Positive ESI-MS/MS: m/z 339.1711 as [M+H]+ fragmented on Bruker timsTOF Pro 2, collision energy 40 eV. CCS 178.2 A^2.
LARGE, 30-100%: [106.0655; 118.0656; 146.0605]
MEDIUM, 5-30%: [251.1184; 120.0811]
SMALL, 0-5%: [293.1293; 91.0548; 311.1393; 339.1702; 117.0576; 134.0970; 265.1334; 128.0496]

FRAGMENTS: 146.0605 C9H8NO+; 118.0656 C8H8N+; 106.0655 C7H8N+
DIAGNOSTIC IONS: 91.0548 = benzyl/tropylium
FORMULA: C20H22N2O3
GROUPS: ester, amide, benzene ring, pyridine
SMILES: CCOC(=O)CCc1ccc(NC(=O)C2CC2c2cccnc2)cc1
NAME: ethyl 3-{4-[2-(pyridin-3-yl)cyclopropaneamido]phenyl}propanoate
